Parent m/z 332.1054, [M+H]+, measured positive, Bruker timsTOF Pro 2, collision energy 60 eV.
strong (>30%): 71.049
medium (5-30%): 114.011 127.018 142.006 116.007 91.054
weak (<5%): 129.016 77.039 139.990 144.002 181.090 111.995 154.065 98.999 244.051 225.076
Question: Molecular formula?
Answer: C18H18ClNO3
Question: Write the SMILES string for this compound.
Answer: Cc1cccc(Oc2ccc(Cl)cc2NC(=O)C2CCCO2)c1
